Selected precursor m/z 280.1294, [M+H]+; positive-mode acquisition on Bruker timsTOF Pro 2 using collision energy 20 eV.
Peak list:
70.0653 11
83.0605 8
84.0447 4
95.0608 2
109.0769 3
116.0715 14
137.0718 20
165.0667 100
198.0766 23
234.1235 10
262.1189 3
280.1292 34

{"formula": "C13H17N3O4", "smiles": "C1CC(C(=O)O)N(C(=O)CCc2nc(C3CC3)no2)C1"}
